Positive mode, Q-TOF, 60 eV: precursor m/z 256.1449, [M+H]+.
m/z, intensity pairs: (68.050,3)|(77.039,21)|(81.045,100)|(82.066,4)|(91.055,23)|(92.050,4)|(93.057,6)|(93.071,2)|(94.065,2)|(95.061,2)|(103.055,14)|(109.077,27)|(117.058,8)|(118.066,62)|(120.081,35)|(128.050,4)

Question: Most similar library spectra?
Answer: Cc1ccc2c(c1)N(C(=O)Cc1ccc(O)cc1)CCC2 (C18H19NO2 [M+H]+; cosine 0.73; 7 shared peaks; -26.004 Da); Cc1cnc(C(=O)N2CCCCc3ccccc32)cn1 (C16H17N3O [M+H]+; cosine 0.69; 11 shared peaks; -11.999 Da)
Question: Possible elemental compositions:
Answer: C15H17N3O (+1.8 ppm), C7H21N5O3S (+4.4 ppm), C13H22NO2P (-4.7 ppm), C8H14FN9 (+7.9 ppm); 11 CHNOPSFCl formulas within 10 ppm
Question: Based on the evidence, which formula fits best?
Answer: C15H17N3O
Question: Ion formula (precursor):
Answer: C15H18N3O+
Question: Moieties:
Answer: amide, benzene ring, pyrazole
Question: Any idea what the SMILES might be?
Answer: CCn1cc(CC(=O)N2CCc3ccccc32)cn1
Question: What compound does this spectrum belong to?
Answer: 1-(2,3-dihydro-1H-indol-1-yl)-2-(1-ethyl-1H-pyrazol-4-yl)ethan-1-one
